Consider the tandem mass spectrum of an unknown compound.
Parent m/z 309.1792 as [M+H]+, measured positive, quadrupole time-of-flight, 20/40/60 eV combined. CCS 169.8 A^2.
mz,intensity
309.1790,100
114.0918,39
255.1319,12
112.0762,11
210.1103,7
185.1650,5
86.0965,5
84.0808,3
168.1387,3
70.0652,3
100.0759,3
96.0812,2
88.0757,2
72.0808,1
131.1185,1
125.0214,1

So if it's [M+H]+, the molecule itself is 309.1792 - 1.0073 = 308.1719 Da.
Of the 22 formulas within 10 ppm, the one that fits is C14H23F3N2O2 (+2.5 ppm, RDBE 3).
With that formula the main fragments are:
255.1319 C10H18F3N2O2+, loss of C4H6
210.1103 C9H15F3NO+, loss of C5H9NO
185.1650 C10H21N2O+, loss of C4H3F3O
114.0918 C6H12NO+, loss of C8H12F3NO
112.0762 C6H10NO+, loss of C8H14F3NO
Each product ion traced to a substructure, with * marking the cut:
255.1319 *N(CC1CN(C)CCO1)C(=O)CCC(F)(F)F
210.1103 *CN(CC1CC1)C(=O)CCC(F)(F)F
185.1650 *N(CC1CC1)CC1CN(C)CCO1
114.0918 *CC1CN(C)CCO1
Assigned: N-(cyclopropylmethyl)-4,4,4-trifluoro-N-[(4-methylmorpholin-2-yl)methyl]butanamide / C14H23F3N2O2 / CN1CCOC(CN(CC2CC2)C(=O)CCC(F)(F)F)C1
